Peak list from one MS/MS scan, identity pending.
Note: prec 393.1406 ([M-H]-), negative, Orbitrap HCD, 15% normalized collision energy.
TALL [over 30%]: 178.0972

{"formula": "C18H23FN4O3S", "smiles": "Cc1cc(S(=O)(=O)NCCOc2cc(N3CCCCC3)ncn2)ccc1F"}
